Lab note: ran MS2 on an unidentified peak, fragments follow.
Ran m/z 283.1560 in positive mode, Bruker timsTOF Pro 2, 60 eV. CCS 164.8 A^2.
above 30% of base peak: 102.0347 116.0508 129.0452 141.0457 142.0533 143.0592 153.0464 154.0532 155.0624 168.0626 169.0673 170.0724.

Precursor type [M+H]+; M(neutral) = 283.1560 - 1.0073 = 282.1487 Da.
Even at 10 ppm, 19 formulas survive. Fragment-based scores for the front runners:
C16H18N4O +2.3 ppm, 89%
C8H22N6O3S +4.7 ppm, 53%
C9H15FN10 +7.8 ppm, 84%
C13H22N4OS -9.6 ppm, 42%
Given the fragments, C16H18N4O is the most plausible formula (+2.3 ppm; RDBE 10).
Assigned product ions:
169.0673 C12H9O+, loss of C4H10N4
154.0532 C10H6N2+, loss of C6H13N2O
143.0592 C9H7N2+, loss of C7H12N2O
142.0533 C9H6N2+, loss of C7H13N2O
102.0347 C7H4N+, loss of C9H15N3O
Parts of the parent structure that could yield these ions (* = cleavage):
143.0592 *c1cccc(-n2cccn2)c1*
142.0533 *c1cccc(-n2cccn2)c1*
102.0347 *c1cccc(*)c1C#N
It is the C16H18N4O compound drawn as N1(c2cccc(-n3cccn3)c2C#N)CCC(OC)CC1.
